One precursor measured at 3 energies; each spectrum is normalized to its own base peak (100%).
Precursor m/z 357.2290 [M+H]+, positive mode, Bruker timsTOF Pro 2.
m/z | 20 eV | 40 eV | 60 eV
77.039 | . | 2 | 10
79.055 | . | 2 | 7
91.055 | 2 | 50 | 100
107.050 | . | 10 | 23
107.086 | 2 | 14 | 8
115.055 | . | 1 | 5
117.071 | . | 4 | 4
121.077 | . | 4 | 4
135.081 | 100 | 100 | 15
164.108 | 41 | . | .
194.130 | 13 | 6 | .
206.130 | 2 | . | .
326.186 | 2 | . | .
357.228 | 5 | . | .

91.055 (C7H7+) becomes the base peak at high energy, while 135.081 (C9H11O+) holds that role at low energy.
fragments: 194.130 C10H16N3O+, 164.108 C10H14NO+, 135.081 C9H11O+, 107.086 C8H11+, 107.050 C7H7O+, 91.055 C7H7+, 77.039 C6H5+
formula: C20H28N4O2
smiles: CCOc1ccccc1CNCC1CCC(=O)N(C)C1c1cnn(C)c1
